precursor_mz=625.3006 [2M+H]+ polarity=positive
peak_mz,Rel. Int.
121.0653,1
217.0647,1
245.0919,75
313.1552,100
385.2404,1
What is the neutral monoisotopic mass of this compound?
312.1474
Best-fit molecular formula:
C18H20N2O3
Which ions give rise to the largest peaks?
313.1552 C18H21N2O3+, 245.0919 C13H13N2O3+
Proposed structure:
n1(CC2CCC2)nc(-c2ccc3c(c2)OCCCO3)ccc1=O
Instrument:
Bruker timsTOF Pro 2
Which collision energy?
20/40/60 eV combined
Collision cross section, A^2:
281.8
